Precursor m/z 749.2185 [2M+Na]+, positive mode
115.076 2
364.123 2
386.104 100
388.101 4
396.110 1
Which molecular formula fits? C18H19ClFN3O2. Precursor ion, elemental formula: C36H38Cl2F2N6NaO4+. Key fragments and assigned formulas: 386.104 C18H19ClFN3NaO2+. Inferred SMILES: O=C(NC1CCN(c2ccc(Cl)cc2F)C1)c1onc2c1CCCC2. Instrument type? Bruker timsTOF Pro 2. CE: 40 eV. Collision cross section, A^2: 257.8.
